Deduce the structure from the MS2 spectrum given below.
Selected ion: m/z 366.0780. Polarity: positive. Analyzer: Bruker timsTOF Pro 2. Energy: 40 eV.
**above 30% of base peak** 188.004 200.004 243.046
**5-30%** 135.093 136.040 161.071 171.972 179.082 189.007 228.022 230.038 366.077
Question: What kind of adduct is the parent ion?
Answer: [M+H]+
Question: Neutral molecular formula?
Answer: C17H17Cl2N3O2
Question: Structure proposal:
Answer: c1(Cl)ccc(N2CCN(Cc3ncccc3C(=O)O)CC2)cc1Cl
